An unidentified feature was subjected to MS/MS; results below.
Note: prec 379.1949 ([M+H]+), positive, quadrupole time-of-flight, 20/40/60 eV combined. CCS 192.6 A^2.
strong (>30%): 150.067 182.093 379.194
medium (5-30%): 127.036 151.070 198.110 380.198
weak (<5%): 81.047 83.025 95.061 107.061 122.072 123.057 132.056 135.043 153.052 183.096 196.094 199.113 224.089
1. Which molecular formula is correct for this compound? C19H24F2N4O2
2. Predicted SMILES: COCCc1cc(NC(=O)N2CCCC(c3cc(F)ccc3F)C2)n(C)n1
3. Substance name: 3-(2,5-difluorophenyl)-N-[3-(2-methoxyethyl)-1-methyl-1H-pyrazol-5-yl]piperidine-1-carboxamide
